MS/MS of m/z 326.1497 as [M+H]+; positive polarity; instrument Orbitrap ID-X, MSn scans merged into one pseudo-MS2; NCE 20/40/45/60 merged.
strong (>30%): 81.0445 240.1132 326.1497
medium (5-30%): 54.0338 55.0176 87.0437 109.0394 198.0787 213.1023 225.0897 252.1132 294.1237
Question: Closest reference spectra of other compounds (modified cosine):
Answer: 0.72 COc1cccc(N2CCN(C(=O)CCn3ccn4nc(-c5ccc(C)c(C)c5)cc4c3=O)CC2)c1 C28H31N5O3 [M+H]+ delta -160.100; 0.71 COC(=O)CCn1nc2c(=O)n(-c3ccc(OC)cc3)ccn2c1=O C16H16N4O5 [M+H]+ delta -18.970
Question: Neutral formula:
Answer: C18H19N3O3
Question: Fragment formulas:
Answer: 294.1237 C17H16N3O2+, 252.1132 C15H14N3O+, 240.1132 C14H14N3O+, 87.0437 C4H7O2+, 55.0176 C3H3O+
Question: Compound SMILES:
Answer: COC(=O)CCn1ccn2nc(-c3ccc(C)c(C)c3)cc2c1=O
